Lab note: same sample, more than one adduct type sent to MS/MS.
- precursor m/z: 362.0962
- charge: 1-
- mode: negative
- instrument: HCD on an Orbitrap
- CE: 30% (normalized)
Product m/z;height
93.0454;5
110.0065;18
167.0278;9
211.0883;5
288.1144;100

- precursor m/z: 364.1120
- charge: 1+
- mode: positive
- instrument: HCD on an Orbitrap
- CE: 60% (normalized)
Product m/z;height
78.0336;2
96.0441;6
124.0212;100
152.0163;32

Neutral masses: 363.1035 from 362.0962 as [M-H]-, 363.1047 from 364.1120 as [M+H]+.
1. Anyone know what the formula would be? C20H17N3O2S
2. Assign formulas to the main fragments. from the [M-H]- precursor, 167.0278 C7H7N2OS-, 110.0065 C5H4NS-
3. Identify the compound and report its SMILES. O=C(CSc1ccccn1)NN=Cc1cccc(Oc2ccccc2)c1
